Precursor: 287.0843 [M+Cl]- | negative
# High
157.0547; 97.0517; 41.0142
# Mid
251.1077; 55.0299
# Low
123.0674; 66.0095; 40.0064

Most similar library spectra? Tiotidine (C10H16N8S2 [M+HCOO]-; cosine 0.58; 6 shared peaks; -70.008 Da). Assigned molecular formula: C10H16N6S. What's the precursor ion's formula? C10H16ClN6S-. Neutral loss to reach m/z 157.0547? C5H7ClN2. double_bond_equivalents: 6. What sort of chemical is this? Imidazoles. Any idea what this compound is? cimetidine. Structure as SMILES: C(#N)NC(=NC)NCCSCc1nc[nH]c1C. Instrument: Orbitrap ID-X, MSn scans merged into one pseudo-MS2. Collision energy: stepped or merged NCE 15/20/40/60.
